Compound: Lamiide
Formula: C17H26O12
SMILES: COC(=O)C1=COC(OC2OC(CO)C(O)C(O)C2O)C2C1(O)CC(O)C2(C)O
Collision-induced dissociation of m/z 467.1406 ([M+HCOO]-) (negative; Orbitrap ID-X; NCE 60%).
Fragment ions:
44.9978 384
59.0135 999
68.9979 264
71.0136 457
89.0242 216
101.0242 569
163.0402 247
169.0507 369
